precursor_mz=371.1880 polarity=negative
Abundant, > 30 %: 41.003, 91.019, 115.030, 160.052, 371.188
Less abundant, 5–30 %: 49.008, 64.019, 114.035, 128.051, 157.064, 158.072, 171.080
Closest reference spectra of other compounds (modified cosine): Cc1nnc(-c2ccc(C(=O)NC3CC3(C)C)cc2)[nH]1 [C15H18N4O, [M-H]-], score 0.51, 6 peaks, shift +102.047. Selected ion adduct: [M-H]-. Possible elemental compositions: C15H26ClFN8 (-0.1 ppm), C23H24N4O (+0.7 ppm), C15H28N6O3S (+2.5 ppm); 36 CHNOPSFCl formulas within 5 ppm. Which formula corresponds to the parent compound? C23H24N4O. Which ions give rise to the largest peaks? 157.064 C9H7N3-; 91.019 C6H3O-; 49.008 C4H-. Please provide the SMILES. Cc1nc(-c2ccc(C(=O)N3C4CCC3CC(c3ccccc3)C4)cc2)n[nH]1. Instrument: Orbitrap ID-X, MSn scans merged into one pseudo-MS2. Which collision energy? stepped or merged NCE 20/40/60/75.
